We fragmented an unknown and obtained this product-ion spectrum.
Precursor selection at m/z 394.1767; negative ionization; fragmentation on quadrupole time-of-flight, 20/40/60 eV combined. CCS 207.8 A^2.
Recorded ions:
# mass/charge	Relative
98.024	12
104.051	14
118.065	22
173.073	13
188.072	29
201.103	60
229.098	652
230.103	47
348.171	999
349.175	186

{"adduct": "[M+HCOO]-", "formula": "C21H23N3O2", "rdbe": "12", "groups": "amide, lactam, benzene ring, pyridine", "name": "1-benzyl-5-oxo-N-{[1-(pyridin-2-yl)cyclopropyl]methyl}pyrrolidine-3-carboxamide", "smiles": "C1(C(=O)NCC2(c3ccccn3)CC2)CC(=O)N(Cc2ccccc2)C1"}
